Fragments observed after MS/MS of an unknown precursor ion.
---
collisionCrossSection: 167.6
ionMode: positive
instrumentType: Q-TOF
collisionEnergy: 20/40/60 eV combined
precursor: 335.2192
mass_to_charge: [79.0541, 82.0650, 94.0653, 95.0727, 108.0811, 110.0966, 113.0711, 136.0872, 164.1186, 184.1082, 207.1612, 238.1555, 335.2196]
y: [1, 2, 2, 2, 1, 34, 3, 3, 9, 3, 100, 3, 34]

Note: [M+H]+ assumed; M = 335.2192 - 1.0073 = 334.2119 Da.
Mass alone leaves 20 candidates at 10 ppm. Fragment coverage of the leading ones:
C16H26N6O2 +0.6 ppm, 100%
C13H27FN6O3 -2.8 ppm, 91%
C20H30O4 -7.4 ppm, 73%
C14H25F3N6 +7.9 ppm, 96%
C16H31FN2O2S +8.7 ppm, 96%
Flag: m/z 238.1555 has no C14H25F3N6-derived formula; C16H26N6O2 gives C12H20N3O2+.
Formula C16H26N6O2 matches the most product ion signal (+0.6 ppm, 7 rings plus double bonds).
Annotated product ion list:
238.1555 C12H20N3O2+, loss of C4H7N3
207.1612 C11H19N4+, loss of C5H8N2O2
164.1186 C9H14N3+, loss of C7H13N3O2
113.0711 C5H9N2O+, loss of C11H18N4O
110.0966 C7H12N+, loss of C9H15N5O2
Structural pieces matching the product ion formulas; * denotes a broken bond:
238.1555 *CC1CCCN(Cc2nc(CCOC)no2)C1
207.1612 *CN1CCCC(Cn2nc(C)nc2C)C1
113.0711 *CCc1noc(C*)n1
110.0966 *CC1CCCN(C*)C1
Compound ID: 3-[(3,5-dimethyl-1H-1,2,4-triazol-1-yl)methyl]-1-{[3-(2-methoxyethyl)-1,2,4-oxadiazol-5-yl]methyl}piperidine; molecular formula C16H26N6O2; SMILES COCCc1noc(CN2CCCC(Cn3nc(C)nc3C)C2)n1
